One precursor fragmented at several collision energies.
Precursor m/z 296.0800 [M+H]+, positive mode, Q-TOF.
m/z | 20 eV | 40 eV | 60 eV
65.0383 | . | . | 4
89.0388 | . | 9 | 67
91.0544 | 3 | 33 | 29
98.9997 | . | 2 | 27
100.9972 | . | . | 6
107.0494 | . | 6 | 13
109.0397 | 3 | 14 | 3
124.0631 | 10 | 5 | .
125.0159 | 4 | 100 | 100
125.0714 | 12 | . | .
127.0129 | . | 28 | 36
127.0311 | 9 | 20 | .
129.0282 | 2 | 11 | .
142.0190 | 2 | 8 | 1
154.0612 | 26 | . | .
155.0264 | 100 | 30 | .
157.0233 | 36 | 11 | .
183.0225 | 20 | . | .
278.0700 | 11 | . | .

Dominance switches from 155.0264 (C8H8ClO+) to 125.0159 (C7H6Cl+) across the collision energy range.
{"fragments": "278.0700 C13H13ClN3O2+; 183.0225 C9H8ClO2+; 155.0264 C8H8ClO+; 154.0612 C6H8N3O2+; 127.0311 C7H8Cl+; 125.0159 C7H6Cl+; 107.0494 C7H7O+; 98.9997 C5H4Cl+", "formula": "C13H14ClN3O3", "smiles": "CCc1nonc1NC(=O)COc1ccc(Cl)c(C)c1"}
